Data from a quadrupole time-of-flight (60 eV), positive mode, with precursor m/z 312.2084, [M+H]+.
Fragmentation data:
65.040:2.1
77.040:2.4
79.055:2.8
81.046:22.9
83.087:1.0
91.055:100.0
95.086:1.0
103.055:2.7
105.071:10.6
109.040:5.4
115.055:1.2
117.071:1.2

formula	C19H25N3O
smiles	O=C(Cc1ccn[nH]1)NC(CC1CCCCC1)c1ccccc1
